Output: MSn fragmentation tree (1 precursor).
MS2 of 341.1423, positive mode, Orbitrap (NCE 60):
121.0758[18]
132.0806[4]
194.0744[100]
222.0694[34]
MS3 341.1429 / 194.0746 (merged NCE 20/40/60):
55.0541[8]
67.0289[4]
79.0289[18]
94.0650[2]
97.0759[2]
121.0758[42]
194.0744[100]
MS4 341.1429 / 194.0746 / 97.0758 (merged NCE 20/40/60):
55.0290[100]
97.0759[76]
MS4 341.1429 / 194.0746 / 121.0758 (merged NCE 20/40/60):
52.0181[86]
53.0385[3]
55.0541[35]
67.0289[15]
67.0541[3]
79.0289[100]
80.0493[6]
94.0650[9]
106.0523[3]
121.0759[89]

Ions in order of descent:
C18H21N4OS+, minus C9H9NO gives C9H12N3S+
Question: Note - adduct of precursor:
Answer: [M+H]+
Question: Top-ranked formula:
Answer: C18H20N4OS
Question: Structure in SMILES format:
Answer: O=C(CSc1cc(N2CCCC2)ncn1)N1CCc2ccccc21
